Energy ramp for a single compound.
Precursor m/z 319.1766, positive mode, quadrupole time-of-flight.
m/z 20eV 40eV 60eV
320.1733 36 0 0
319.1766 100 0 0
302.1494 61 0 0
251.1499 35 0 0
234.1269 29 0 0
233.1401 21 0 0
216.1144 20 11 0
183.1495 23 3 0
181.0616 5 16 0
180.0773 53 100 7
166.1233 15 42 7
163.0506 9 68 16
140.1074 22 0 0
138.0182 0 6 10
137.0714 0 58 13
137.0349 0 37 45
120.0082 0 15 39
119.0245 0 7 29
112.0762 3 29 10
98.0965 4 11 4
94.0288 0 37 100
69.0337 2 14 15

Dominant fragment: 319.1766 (C16H23N4O3+) at low energy, 94.0288 (C5H4NO+) at high energy.
1. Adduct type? [M+H]+
2. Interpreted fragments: 302.1494 C16H20N3O3+; 251.1499 C12H19N4O2+; 233.1401 C12H17N4O+; 216.1144 C12H14N3O+; 183.1495 C10H19N2O+; 180.0773 C8H10N3O2+; 166.1233 C10H16NO+; 163.0506 C8H7N2O2+
3. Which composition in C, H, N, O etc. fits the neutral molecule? C16H22N4O3
4. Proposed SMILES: CC1(C)CN(C(=O)C2CC2)CCN1C(=O)c1cc(C(N)=O)c[nH]1
